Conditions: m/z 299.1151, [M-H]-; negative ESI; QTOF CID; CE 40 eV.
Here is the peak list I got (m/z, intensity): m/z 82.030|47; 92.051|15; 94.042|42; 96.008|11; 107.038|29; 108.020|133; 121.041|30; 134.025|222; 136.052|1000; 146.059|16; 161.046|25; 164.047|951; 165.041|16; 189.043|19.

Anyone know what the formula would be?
C15H16N4O3
Structure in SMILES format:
COc1ccc(N2CC(C(=O)Nc3cn[nH]c3)CC2=O)cc1
